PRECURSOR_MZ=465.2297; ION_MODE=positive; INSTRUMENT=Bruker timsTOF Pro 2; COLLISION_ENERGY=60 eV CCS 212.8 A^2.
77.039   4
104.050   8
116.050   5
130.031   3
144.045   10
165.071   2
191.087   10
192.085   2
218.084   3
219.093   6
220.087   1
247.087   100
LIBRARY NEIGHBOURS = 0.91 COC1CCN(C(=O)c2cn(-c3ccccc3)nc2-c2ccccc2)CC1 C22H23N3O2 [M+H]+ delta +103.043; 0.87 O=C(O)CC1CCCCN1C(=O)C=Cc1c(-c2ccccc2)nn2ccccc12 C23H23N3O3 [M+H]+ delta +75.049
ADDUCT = [M+H]+
NEUTRAL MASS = 464.2212
FORMULA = C29H28N4O2
DIAGNOSTIC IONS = 77.039 = phenyl
GROUPS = amide, benzene ring, piperidine, pyrazole
SMILES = O=C(NCc1ccccc1)C1CCN(C(=O)c2cn(-c3ccccc3)nc2-c2ccccc2)CC1
